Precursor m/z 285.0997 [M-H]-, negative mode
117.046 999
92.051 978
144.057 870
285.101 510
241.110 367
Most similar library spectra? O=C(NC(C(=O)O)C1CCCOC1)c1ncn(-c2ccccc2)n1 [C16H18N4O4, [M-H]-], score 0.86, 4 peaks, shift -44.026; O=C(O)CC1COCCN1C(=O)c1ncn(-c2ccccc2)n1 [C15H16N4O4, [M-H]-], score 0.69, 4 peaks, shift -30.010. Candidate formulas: C14H14N4O3 (+1.3 ppm), C11H21ClF2N2S (-4.3 ppm), C13H19ClN2O3 (-5.0 ppm), C14H17ClF2N2 (+7.5 ppm); 32 CHNOPSFCl formulas within 10 ppm. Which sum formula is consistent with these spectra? C14H14N4O3. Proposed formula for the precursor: C14H13N4O3-. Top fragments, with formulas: 241.110 C13H13N4O-; 144.057 C8H6N3-. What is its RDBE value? 10. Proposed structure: O=C(O)C1CCN(C(=O)c2cnn(-c3ccccc3)n2)C1. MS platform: Bruker timsTOF Pro 2. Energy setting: stepped 20/40/60 eV. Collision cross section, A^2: 176.1.
